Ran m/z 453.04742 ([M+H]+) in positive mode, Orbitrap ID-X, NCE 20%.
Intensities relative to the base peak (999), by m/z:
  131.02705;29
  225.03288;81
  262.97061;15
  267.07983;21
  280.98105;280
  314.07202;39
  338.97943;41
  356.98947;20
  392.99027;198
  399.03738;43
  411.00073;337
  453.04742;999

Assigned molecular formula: C19H21BrN2O4S
What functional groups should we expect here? ester; lactam; methoxy; thioether; benzene ring; aryl bromide
Assigned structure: COc1ccc(Br)cc1C1C(C(=O)OC(C)C)=C(C)N=C2SCCC(=O)N21
